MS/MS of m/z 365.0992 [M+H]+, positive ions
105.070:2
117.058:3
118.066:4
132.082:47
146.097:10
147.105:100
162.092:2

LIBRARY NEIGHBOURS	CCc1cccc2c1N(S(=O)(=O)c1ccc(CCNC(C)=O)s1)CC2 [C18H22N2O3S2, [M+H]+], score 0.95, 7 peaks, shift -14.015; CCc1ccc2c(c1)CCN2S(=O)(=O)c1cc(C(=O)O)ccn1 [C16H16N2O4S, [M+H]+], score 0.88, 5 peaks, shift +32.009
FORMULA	C17H20N2O3S2
PRECURSOR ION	C17H21N2O3S2+
FRAGMENTS	147.105 C10H13N+, 146.097 C10H12N+, 132.082 C9H10N+, 118.066 C8H8N+
NAME	N-({5-[(7-ethyl-2,3-dihydro-1H-indol-1-yl)sulfonyl]thiophen-2-yl}methyl)acetamide
SMILES	CCc1cccc2c1N(S(=O)(=O)c1ccc(CNC(C)=O)s1)CC2
INSTRUMENT	Bruker timsTOF Pro 2
COLLISION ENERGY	stepped 20/40/60 eV
CCS	172.3
